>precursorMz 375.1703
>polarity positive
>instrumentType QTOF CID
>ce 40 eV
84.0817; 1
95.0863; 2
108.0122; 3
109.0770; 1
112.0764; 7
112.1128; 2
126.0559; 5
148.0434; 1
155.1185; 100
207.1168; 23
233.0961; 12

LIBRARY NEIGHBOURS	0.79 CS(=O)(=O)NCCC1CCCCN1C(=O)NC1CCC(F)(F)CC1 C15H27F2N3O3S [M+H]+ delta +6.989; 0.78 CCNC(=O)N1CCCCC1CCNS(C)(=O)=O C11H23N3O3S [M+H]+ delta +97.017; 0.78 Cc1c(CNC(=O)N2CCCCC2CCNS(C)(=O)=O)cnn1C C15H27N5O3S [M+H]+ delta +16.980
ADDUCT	[M+H]+
CANDIDATE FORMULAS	C15H26N4O5S (+1.7 ppm), C16H27FN4OS2 (+5.3 ppm), C14H29F2N2O3PS (+6.9 ppm), C15H23FN4O6 (+7.6 ppm); 92 CHNOPSFCl formulas within 10 ppm
FORMULA	C15H26N4O5S
PRECURSOR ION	C15H27N4O5S+
SMILES	C1CCN(C(=O)NCCN2C(=O)CCC2=O)C(CCNS(C)(=O)=O)C1
